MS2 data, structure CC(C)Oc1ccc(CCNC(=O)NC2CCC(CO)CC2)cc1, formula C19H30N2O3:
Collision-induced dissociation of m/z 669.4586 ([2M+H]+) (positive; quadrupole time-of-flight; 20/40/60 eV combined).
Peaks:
# m/z	Abund %	Annotation
335.234	100.0	C19H31N2O3+
163.112	56.9	C11H15O+
121.065	29.5	C8H9O+
180.139	21.2	C11H18NO+
Ion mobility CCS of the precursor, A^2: 270.8
